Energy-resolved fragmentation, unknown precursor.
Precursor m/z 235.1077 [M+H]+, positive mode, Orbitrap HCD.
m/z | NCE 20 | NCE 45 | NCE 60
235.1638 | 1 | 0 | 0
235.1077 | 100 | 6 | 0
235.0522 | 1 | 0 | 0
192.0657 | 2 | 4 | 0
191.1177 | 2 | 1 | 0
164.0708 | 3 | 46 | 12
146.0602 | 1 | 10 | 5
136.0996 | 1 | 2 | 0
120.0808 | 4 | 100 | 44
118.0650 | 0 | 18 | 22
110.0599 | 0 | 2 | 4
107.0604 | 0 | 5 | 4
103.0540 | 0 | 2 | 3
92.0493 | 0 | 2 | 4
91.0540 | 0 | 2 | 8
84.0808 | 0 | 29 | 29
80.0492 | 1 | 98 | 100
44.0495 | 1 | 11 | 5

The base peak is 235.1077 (C12H15N2O3+) when the collision energy is low and 80.0492 (C5H6N+) when it is high.
Product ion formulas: 164.0708 C9H10NO2+; 146.0602 C9H8NO+; 120.0808 C8H10N+; 118.0650 C8H8N+; 84.0808 C5H10N+; 80.0492 C5H6N+; 44.0495 C2H6N+. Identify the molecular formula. C12H14N2O3. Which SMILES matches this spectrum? CCN1C(=O)CC(C(=O)O)C1c1cccnc1.
